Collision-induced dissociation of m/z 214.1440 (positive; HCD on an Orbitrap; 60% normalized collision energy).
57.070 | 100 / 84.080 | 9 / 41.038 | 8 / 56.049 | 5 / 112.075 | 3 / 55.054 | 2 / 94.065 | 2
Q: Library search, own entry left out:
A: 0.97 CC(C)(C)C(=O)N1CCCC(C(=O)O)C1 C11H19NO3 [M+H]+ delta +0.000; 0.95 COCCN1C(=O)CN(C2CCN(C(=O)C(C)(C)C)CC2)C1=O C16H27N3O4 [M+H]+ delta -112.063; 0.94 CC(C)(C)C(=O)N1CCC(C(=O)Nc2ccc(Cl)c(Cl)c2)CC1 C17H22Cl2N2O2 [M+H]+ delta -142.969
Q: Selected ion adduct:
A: [M+H]+
Q: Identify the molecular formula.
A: C11H19NO3
Q: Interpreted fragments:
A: 112.075 C6H10NO+; 84.080 C5H10N+; 57.070 C4H9+; 56.049 C3H6N+; 41.038 C3H5+
Q: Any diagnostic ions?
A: 84.080 = tetrahydropyridinium (piperidine type), 57.070 = butyl cation
Q: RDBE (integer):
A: 3
Q: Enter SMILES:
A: CC(C)(C)C(=O)N1CCC(C(=O)O)CC1
